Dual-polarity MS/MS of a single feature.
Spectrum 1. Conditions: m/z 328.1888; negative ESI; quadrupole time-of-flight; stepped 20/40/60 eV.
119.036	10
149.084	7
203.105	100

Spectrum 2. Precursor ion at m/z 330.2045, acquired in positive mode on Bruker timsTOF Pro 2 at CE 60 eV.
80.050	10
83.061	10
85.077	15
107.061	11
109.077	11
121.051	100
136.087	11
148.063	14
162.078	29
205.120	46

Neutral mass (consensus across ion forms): 329.1961 from 328.1888 as [M-H]-; 329.1972 from 330.2045 as [M+H]+
1. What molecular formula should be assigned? C16H23N7O
2. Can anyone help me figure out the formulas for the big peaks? from the [M+H]+ precursor, 205.120 C9H13N6+, 162.078 C7H8N5+, 148.063 C6H6N5+, 121.051 C5H5N4+, 85.077 C4H9N2+
3. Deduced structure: O=C(NC1CCCCC1)N1CCN(c2ccc3nncn3n2)CC1
4. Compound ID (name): N-cyclohexyl-4-{[1,2,4]triazolo[4,3-b]pyridazin-6-yl}piperazine-1-carboxamide
